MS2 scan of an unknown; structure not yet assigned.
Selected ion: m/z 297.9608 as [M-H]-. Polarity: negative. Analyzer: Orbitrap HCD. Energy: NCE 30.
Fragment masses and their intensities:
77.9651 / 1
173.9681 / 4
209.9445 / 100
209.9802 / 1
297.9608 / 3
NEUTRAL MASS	298.9689
FORMULA	C8H10ClNO5S2
RDBE	4
SMILES	Cc1cc(S(=O)(=O)NCC(O)C(=O)O)sc1Cl
